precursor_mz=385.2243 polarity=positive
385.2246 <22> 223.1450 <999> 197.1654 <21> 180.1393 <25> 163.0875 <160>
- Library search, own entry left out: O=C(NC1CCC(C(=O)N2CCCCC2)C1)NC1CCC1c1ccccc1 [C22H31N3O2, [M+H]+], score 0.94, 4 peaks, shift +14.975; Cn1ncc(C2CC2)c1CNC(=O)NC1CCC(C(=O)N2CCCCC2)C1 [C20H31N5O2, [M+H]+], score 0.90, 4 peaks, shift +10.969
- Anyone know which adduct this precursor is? [M+H]+
- Enter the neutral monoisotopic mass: 384.2161
- Which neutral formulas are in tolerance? C20H36Cl2F2 (+2.1 ppm), C21H28N4O3 (+2.3 ppm), C11H29FN10O2S (-2.5 ppm), C19H27F3N4O (+8.7 ppm); 59 CHNOPSFCl formulas within 10 ppm
- Suggest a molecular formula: C21H28N4O3
- What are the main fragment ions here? 223.1450 C12H19N2O2+, 163.0875 C9H11N2O+
- DBE: 10
- Inferred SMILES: c1cccc2onc(CCNC(=O)NC3CCC(C(=O)N4CCCCC4)C3)c12
- Instrument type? Bruker timsTOF Pro 2
- Collision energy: 20 eV
- CCS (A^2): 200.1
